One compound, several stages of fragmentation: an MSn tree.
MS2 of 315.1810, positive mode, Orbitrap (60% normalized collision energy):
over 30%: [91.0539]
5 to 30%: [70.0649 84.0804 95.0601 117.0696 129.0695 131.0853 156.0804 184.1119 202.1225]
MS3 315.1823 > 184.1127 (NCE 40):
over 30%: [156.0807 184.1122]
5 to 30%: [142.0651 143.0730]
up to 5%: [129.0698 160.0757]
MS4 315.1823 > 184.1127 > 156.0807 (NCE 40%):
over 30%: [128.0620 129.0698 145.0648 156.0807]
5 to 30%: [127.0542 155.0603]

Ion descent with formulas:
C17H23N4O2+ -(C4H9N3O2)-> C13H14N+ -(C2H4)-> C11H10N+
{"adduct": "[M+H]+", "formula": "C17H22N4O2", "smiles": "Cc1noc(CNC(=O)N2CCCCC2Cc2ccccc2)n1"}
